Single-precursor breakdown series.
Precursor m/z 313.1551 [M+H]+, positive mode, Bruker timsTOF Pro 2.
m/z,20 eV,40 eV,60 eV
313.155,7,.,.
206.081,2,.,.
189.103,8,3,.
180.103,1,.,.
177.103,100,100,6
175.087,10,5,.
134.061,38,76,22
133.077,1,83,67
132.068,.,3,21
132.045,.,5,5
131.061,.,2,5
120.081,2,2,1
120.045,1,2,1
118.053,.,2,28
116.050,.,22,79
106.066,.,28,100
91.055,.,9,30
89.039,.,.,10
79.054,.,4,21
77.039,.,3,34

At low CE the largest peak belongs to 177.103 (C10H13N2O+); by high CE, 106.066 (C7H8N+) is largest.
fragments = 177.103 C10H13N2O+; 175.087 C10H11N2O+; 134.061 C8H8NO+; 133.077 C8H9N2+; 132.068 C8H8N2+; 118.053 C7H6N2+; 116.050 C8H6N+; 106.066 C7H8N+
formula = C18H20N2O3
smiles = c1c(OC)ccc2c1OCCN(C(=O)c1ccccc1NC)C2
name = 2-(8-methoxy-2,3,4,5-tetrahydro-1,4-benzoxazepine-4-carbonyl)-N-methylaniline
